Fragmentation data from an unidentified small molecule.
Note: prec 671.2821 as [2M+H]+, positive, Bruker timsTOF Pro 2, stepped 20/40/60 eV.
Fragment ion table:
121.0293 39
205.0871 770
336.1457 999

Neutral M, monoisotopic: 335.1369
Precursor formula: C34H43N2O12+
Peak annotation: 336.1457 C17H22NO6+, 205.0871 C12H13O3+, 121.0293 C7H5O2+
Determine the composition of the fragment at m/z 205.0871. C12H13O3+
Write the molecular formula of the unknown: C17H21NO6
IHD? 8
Substructures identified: carboxylic acid, amide, benzene ring, morpholine
Which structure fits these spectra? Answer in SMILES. O=C(O)C1CN(C(=O)c2cccc(OCC3CCCO3)c2)CCO1
Title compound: 4-{3-[(oxolan-2-yl)methoxy]benzoyl}morpholine-2-carboxylic acid
